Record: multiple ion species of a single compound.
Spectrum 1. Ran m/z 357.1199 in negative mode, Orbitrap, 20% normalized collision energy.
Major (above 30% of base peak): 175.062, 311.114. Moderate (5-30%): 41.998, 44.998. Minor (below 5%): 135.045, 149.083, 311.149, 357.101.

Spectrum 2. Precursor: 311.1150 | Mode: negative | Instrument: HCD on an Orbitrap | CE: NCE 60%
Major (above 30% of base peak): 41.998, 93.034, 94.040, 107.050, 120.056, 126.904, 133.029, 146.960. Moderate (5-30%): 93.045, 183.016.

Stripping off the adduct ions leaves 312.1217 from 357.1199 as [M+HCOO]-, 312.1223 from 311.1150 as [M-H]-.
What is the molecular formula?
C16H16N4O3
Annotate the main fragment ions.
from the [M-H]- precursor, 120.056 C6H6N3-; 107.050 C7H7O-; 94.040 C4H4N3-; 93.034 C6H5O-; 41.998 CNO-
Proposed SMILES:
C1C(Nc2ccncn2)CN1C(=O)Cc1ccc2c(c1)OCO2
